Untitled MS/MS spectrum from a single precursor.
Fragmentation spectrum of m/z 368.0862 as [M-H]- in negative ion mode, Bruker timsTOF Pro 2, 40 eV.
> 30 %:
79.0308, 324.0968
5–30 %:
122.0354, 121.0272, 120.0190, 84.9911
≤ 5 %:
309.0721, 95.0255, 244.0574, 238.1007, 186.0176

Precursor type [M-H]-; M(neutral) = 368.0862 + 1.0073 = 369.0935 Da.
Candidates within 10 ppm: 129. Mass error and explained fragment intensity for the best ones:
C16H14F3N3O4 -0.4 ppm, 100%
C11H15ClF3N7O2 +1.9 ppm, 100%
C9H14F3N9O2S -2.3 ppm, 100%
C10H15F3N7O3P +2.4 ppm, 100%
Coverage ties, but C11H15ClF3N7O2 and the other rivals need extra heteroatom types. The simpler C16H14F3N3O4 is right (-0.4 ppm; RDBE 10).
Interpretation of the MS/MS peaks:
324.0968 C15H13F3N3O2-, loss of carbon dioxide (CO2)
122.0354 C5H4N3O-, loss of C11H9F3O3
120.0190 C5H2N3O-, loss of C11H11F3O3
84.9911 CF3O-, loss of C15H13N3O3
Interpreted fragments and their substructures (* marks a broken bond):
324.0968 *c1cnc(C(=O)NC(C)(C)c2ccc(OC(F)(F)F)cc2)cn1
122.0354 *NC(=O)c1cnc(*)cn1
120.0190 *NC(=O)c1cnc(*)cn1
84.9911 *OC(F)(F)F
The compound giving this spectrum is 5-({2-[4-(trifluoromethoxy)phenyl]propan-2-yl}carbamoyl)pyrazine-2-carboxylic acid, C16H14F3N3O4, SMILES CC(C)(NC(=O)c1cnc(C(=O)O)cn1)c1ccc(OC(F)(F)F)cc1.
